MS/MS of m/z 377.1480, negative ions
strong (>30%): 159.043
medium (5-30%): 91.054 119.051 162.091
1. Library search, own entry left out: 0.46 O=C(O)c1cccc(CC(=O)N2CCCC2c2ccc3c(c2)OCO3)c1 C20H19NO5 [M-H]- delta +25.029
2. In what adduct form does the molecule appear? [M-H]-
3. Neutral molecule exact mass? 378.1555
4. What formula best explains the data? C20H21F3N2O2
5. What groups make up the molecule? urea; benzene ring; morpholine; trifluoromethyl
6. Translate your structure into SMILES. O=C(NCCc1ccccc1C(F)(F)F)N1CCOC(c2ccccc2)C1
7. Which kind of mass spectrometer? Bruker timsTOF Pro 2
8. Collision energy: stepped 20/40/60 eV
9. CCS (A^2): 188.9
